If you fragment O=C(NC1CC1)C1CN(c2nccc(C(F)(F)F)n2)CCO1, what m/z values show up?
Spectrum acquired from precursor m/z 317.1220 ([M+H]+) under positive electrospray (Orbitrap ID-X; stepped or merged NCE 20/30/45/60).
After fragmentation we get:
LARGE [over 30%]: 232.0693, 176.0430, 317.1218, 58.0650. MEDIUM [5 to 30%]: 204.0744, 214.0588. SMALL [up to 5%]: 212.0631, 188.0431, 69.0334, 174.0473, 144.0556, 190.0587, 230.0901.
